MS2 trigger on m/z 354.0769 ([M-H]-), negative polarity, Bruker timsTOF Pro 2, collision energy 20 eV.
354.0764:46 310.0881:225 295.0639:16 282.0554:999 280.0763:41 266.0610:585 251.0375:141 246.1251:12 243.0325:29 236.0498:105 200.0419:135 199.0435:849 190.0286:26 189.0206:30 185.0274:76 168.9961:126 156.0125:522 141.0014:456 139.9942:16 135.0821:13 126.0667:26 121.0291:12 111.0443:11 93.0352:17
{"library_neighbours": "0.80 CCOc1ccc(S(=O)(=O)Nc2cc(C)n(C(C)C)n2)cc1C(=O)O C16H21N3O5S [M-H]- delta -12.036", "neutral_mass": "355.0838", "formula": "C14H17N3O6S", "precursor_ion": "C14H16N3O6S-", "fragments": "310.0881 C13H16N3O4S-; 282.0554 C11H12N3O4S-; 266.0610 C11H12N3O3S-; 156.0125 C6H6NO2S-; 141.0014 C6H5O2S-", "smiles": "CCOc1ccc(S(=O)(=O)Nc2cc(OC)n(C)n2)cc1C(=O)O"}
